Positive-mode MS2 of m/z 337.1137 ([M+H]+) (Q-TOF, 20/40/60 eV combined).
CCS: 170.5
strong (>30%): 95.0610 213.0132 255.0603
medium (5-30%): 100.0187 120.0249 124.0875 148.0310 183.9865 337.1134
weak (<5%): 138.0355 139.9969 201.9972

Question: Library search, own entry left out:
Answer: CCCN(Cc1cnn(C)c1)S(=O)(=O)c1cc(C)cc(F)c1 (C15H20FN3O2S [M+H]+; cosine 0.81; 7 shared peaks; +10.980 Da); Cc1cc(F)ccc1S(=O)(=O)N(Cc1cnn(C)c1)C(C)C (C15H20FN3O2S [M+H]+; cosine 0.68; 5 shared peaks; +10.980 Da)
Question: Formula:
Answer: C15H17FN4O2S
Question: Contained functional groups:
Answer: nitrile; sulfonamide; benzene ring; pyrazole; aryl fluoride
Question: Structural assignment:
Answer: S(=O)(=O)(c1cccc(F)c1C#N)N(CCC)Cc1cnn(C)c1
Question: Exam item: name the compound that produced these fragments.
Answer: 2-cyano-3-fluoro-N-[(1-methyl-1H-pyrazol-4-yl)methyl]-N-propylbenzene-1-sulfonamide
